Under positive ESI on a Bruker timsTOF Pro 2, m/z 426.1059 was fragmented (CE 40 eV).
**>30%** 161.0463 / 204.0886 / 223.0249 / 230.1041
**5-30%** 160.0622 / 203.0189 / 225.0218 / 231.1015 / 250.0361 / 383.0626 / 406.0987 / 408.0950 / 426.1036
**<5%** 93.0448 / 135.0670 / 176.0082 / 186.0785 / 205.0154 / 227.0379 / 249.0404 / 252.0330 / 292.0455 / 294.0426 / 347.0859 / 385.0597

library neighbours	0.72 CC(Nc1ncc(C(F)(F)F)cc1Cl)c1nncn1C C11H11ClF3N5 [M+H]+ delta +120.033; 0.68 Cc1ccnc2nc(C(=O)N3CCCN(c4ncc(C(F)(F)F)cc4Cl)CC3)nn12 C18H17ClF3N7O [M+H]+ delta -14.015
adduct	[M+H]+
candidate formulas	C20H16F5N3S (+0.3 ppm), C13H25F2NO8S2 (-0.8 ppm), C17H20FN5O3S2 (-1.3 ppm), C17H15ClF3N7O (+1.8 ppm), C21H16FN3O6 (-8.7 ppm); 235 CHNOPSFCl formulas within 10 ppm
formula	C17H15ClF3N7O
groups	amide; pyridine; piperazine; pyrimidine; trifluoromethyl; aryl chloride
smiles	Cc1ccnc2nc(C(=O)N3CCN(c4ncc(C(F)(F)F)cc4Cl)CC3)nn12
